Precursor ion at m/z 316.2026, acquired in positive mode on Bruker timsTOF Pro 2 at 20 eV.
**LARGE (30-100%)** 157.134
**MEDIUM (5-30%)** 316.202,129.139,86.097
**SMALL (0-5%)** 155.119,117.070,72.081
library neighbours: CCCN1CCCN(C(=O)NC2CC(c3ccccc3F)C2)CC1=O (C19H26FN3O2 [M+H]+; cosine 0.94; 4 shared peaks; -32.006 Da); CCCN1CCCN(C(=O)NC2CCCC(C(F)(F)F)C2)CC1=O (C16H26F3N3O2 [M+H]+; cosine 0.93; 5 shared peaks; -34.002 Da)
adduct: [M+H]+
candidate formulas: C10H27ClFN7O (+1.1 ppm), C18H25N3O2 (+2.1 ppm), C16H24F3N3 (+9.8 ppm); 18 CHNOPSFCl formulas within 10 ppm
formula: C18H25N3O2
precursor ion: C18H26N3O2+
fragments: 157.134 C8H17N2O+, 129.139 C7H17N2+, 86.097 C5H12N+
smiles: CCCN1CCCN(C(=O)NCC2Cc3ccccc32)CC1=O
name: N-({bicyclo[4.2.0]octa-1,3,5-trien-7-yl}methyl)-3-oxo-4-propyl-1,4-diazepane-1-carboxamide
